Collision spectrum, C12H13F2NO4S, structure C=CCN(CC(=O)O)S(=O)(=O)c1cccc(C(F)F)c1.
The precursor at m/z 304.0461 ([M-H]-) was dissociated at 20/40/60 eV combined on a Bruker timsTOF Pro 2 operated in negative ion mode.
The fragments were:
[87.024,10.8],[107.031,27.0],[127.037,61.2],[143.032,2.3],[190.999,100.0],[246.041,10.9]
[304.047,4.7]
CCS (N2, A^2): 160.8
